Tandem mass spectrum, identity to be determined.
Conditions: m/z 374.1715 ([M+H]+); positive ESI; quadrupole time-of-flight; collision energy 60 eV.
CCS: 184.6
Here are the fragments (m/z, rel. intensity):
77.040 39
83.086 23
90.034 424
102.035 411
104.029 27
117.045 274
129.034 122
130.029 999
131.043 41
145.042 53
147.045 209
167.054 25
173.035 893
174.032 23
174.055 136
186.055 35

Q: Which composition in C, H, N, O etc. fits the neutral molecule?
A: C19H23N3O5
Q: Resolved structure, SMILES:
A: CC(C)(C)c1noc(-c2ccccc2C(=O)N2CCOC(CC(=O)O)C2)n1
